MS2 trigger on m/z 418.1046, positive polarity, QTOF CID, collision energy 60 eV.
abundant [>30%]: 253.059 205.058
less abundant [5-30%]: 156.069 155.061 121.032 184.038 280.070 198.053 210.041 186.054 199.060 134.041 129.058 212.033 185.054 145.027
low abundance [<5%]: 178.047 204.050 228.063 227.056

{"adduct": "[M+H]+", "formula": "C17H18F3N3O4S", "fragments": "280.070 C13H9F3N3O+, 253.059 C12H8F3N2O+, 121.032 C4H9O2S+", "smiles": "Cc1cc(=O)c(C(=O)NCCCS(C)(=O)=O)nn1-c1cccc(C(F)(F)F)c1"}
